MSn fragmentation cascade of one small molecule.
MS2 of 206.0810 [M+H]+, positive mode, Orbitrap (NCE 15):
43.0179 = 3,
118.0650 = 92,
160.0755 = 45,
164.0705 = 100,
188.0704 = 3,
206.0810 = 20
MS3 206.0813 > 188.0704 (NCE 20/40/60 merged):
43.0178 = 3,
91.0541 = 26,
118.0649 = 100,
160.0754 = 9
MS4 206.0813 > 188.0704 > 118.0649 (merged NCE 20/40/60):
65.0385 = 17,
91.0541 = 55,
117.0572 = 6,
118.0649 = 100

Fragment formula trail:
C11H12NO3+ -(H2O)-> C11H10NO2+ -(C3H2O2)-> C8H8N+
Formula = C11H11NO3
Smiles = c12ccccc1N(C(C)=O)C(C(=O)O)C2
